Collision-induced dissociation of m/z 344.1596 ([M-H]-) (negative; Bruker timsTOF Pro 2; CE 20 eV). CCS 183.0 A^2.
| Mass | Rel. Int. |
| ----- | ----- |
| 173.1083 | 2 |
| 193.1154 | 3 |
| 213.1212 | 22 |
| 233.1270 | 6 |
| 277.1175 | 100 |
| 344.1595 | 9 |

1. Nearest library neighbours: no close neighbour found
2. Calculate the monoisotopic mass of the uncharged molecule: 345.1664
3. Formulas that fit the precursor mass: C9H22F3N9S (-0.6 ppm), C16H22F3N3O2 (+1.3 ppm), C12H24N7O3P (-2.7 ppm), C10H27N5O6S (-3.8 ppm), C12H27NO10 (+9.8 ppm); 48 CHNOPSFCl formulas within 10 ppm
4. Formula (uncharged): C16H22F3N3O2
5. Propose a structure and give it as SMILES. O=C(NCCC1CCN(CC(F)(F)F)CC1)c1conc1C1CC1
